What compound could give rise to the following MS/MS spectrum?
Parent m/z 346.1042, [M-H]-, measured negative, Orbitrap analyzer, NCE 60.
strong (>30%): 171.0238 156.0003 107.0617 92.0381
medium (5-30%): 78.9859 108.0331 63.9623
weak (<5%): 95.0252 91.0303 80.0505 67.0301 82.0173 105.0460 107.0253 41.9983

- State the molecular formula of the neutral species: C14H19F2N3O3S
- What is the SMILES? CS(=O)(=O)c1ccnc(NC(=O)NCCC2CCC(F)(F)C2)c1
